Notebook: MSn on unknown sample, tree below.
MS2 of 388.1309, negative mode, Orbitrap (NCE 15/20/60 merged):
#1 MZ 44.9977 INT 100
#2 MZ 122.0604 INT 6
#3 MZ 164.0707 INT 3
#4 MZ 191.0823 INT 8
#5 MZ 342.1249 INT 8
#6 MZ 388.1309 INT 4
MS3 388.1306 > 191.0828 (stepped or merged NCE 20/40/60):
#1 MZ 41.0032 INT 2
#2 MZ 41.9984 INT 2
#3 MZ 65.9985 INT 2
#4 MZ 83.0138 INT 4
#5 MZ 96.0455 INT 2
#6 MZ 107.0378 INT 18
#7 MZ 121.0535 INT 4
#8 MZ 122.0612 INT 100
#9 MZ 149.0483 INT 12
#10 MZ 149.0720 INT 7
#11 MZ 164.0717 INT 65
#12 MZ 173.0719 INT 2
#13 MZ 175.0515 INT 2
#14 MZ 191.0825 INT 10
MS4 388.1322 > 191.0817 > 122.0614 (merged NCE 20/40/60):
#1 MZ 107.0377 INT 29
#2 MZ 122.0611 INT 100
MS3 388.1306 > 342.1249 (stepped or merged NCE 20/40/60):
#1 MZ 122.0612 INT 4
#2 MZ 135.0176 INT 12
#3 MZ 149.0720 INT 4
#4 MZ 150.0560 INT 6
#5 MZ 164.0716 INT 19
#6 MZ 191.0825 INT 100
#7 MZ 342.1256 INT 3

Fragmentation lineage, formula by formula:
C19H19FN3O5- -(C9H8FNO3)-> C10H11N2O2- -(C3H3NO)-> C7H8NO-
C19H19FN3O5- -(CH2O2)-> C18H17FN3O3-
Adduct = [M+HCOO]-
Formula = C18H18FN3O3
Smiles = Cc1noc(C)c1-c1ccc(CNC(=O)NCc2ccc(F)cc2)o1
